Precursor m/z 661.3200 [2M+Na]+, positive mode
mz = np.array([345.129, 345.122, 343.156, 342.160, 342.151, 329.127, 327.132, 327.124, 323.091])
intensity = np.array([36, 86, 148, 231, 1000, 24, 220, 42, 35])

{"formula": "C15H21N5O3", "instrument": "Bruker timsTOF Pro 2", "collision_energy": "60 eV", "ccs": "243.1"}
